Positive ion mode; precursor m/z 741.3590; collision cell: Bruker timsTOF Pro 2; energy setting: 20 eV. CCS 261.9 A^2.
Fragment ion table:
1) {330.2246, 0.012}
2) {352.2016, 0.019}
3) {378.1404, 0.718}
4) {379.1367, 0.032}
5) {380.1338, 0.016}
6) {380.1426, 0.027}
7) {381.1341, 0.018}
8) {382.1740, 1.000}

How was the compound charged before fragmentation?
[2M+Na]+
What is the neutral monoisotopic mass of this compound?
359.1845
Empirical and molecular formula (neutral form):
C19H25N3O4
